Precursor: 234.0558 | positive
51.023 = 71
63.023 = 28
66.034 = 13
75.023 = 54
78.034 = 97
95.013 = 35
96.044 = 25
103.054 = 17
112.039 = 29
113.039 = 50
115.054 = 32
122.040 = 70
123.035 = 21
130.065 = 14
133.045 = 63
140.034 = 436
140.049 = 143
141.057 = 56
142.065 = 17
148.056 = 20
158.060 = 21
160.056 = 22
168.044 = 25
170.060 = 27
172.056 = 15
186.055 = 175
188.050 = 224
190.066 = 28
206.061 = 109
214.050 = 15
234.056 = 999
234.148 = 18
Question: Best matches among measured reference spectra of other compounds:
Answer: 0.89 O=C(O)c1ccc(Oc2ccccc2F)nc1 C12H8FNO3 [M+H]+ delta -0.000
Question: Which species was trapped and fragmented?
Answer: [M+H]+
Question: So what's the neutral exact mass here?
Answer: 233.0488
Question: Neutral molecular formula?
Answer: C12H8FNO3
Question: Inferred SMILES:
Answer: O=C(O)c1ccc(=O)n(-c2ccccc2F)c1
Question: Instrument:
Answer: Orbitrap ID-X, MSn scans merged into one pseudo-MS2
Question: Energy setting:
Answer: stepped or merged NCE 20/40/45/60
